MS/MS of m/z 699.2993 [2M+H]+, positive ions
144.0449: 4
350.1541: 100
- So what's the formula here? C17H23N3O3S
- Best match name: N-ethyl-N-[1-(1H-indole-6-carbonyl)piperidin-4-yl]methanesulfonamide
- Inferred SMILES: CCN(C1CCN(C(=O)c2ccc3cc[nH]c3c2)CC1)S(C)(=O)=O
- MS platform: Bruker timsTOF Pro 2
- Collision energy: 20 eV
- Collision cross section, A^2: 246.6
